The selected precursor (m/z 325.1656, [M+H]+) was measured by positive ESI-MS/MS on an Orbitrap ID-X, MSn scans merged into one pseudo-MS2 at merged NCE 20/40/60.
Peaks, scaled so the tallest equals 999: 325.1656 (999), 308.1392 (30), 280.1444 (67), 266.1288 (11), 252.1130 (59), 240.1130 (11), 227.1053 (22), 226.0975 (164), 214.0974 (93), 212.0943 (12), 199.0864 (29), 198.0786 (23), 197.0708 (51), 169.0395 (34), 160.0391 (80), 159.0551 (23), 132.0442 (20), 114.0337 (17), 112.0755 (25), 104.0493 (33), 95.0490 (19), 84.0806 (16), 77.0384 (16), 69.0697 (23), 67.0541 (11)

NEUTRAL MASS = 324.1586
PRECURSOR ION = C18H21N4O2+
FRAGMENTS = 308.1392 C18H18N3O2+, 280.1444 C17H18N3O+, 252.1130 C15H14N3O+, 226.0975 C13H12N3O+, 214.0974 C12H12N3O+, 197.0708 C12H9N2O+, 169.0395 C10H5N2O+
NEUTRAL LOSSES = H3N (ammonia) to 308.1392, CH3NO (formamide (or NH3 + CO)) to 280.1444
FORMULA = C18H20N4O2
RDBE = 11
GROUPS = amide; benzene ring; piperidine; furan; pyrimidine
SMILES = CCc1nc(N2CCC(C(N)=O)CC2)c2oc3ccccc3c2n1
